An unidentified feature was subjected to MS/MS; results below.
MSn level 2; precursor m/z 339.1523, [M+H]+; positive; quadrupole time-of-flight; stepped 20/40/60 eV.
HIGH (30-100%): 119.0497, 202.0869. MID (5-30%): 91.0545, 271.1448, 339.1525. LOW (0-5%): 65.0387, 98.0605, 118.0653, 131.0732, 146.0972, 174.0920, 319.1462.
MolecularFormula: C17H20F2N2O3
Any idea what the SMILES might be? O=C1CCCN1Cc1cccc(C(=O)N2CCC(OC(F)F)C2)c1
